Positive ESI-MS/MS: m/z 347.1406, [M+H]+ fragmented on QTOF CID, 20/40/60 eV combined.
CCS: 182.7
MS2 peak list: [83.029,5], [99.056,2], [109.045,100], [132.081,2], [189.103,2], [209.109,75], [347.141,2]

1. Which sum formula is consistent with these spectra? C18H19FN2O4
2. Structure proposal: C(=O)(NCCOc1ccc2c(c1)OCO2)N(C)Cc1ccc(F)cc1
